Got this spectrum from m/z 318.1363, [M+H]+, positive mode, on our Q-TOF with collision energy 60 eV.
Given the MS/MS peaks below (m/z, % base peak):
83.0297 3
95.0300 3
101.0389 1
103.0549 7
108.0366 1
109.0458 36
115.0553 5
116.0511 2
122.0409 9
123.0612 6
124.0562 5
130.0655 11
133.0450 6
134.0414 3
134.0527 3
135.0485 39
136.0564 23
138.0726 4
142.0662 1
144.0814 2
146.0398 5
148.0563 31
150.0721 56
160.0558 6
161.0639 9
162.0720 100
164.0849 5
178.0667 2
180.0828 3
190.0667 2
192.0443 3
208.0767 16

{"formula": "C15H16FN5O2", "smiles": "O=C(O)C1Cc2cc(F)ccc2N(Cc2nnnn2C2CC2)C1"}
